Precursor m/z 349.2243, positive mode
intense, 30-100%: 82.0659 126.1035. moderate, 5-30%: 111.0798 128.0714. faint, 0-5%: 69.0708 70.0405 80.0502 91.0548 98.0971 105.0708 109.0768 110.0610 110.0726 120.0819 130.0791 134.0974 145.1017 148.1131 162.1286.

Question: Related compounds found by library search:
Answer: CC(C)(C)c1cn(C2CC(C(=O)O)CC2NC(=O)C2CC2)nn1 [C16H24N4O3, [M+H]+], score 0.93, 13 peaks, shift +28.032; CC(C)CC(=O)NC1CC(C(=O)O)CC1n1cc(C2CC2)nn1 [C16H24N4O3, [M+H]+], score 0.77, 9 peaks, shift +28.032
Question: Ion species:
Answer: [M+H]+
Question: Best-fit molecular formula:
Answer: C18H28N4O3
Question: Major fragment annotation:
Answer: 128.0714 C6H10NO2+, 126.1035 C6H12N3+, 82.0659 C5H8N+
Question: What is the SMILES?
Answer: CC(C)(C)c1cn(C2CC(C(=O)O)CC2NC(=O)C2CCCC2)nn1
Question: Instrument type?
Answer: Bruker timsTOF Pro 2
Question: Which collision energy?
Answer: 60 eV
Question: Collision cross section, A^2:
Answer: 184.4
